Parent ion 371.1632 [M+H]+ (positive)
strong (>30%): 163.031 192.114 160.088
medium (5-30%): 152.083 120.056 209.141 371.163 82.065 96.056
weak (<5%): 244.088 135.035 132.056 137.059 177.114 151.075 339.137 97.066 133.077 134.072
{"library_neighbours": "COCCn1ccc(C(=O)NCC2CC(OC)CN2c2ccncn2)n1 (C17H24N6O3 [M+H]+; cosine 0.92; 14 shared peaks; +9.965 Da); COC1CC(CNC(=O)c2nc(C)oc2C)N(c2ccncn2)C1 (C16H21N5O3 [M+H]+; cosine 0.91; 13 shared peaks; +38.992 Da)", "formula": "C18H19FN6O2", "rdbe": "12", "smiles": "COC1CC(CNC(=O)c2cc(F)cc3[nH]cnc23)N(c2ccncn2)C1", "instrument": "Bruker timsTOF Pro 2", "collision_energy": "40 eV", "ccs": "186.8"}
